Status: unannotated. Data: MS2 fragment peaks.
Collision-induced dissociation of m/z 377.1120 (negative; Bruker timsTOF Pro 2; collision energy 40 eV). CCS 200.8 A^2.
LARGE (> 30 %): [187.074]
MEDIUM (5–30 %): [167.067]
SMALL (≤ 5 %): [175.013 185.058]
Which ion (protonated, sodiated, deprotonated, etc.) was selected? [M-H]-
Which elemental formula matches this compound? C19H17F3N2O3
Write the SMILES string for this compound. Cn1c(=O)oc2cc(NC(=O)C(C)(C)c3cccc(C(F)(F)F)c3)ccc21
